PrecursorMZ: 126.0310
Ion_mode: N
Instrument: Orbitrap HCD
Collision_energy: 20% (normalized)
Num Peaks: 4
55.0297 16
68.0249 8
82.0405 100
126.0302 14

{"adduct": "[M-H]-", "neutral_mass": "127.0382", "formula": "C4H5N3O2", "rdbe": "4", "smiles": "O=C(O)Cn1cncn1", "name": "Azole-TP 1,2,4 triazole acetic acid"}
